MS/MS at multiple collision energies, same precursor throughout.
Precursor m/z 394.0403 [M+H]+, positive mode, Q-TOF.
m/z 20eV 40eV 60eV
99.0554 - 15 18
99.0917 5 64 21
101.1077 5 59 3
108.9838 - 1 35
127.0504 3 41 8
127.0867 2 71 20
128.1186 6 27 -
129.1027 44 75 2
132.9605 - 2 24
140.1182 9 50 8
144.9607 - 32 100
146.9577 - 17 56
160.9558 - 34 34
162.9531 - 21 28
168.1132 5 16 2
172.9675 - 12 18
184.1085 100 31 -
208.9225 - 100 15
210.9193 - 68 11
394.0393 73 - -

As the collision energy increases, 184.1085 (C8H14N3O2+) gives way to 144.9607 (C6H3Cl2+) as the dominant ion.
Q: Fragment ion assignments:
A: 208.9225 C6H3Cl2O2S+; 184.1085 C8H14N3O2+; 168.1132 C8H14N3O+; 144.9607 C6H3Cl2+; 140.1182 C7H14N3+; 129.1027 C6H13N2O+; 128.1186 C6H14N3+; 127.0867 C6H11N2O+
Q: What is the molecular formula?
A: C14H17Cl2N3O4S
Q: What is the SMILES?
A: CN1CCCN(C(=O)CNS(=O)(=O)c2c(Cl)cccc2Cl)CC1=O
